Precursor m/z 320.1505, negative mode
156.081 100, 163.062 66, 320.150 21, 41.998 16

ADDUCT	[M-H]-
NEUTRAL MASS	321.1590
FORMULA	C18H19N5O
FRAGMENTS	163.062 C7H7N4O-, 156.081 C11H10N-, 41.998 CNO-
SMILES	C(=O)(NCCNc1ncccn1)C(c1ccccc1)n1cccc1
INSTRUMENT	Orbitrap ID-X
COLLISION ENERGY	NCE 15%
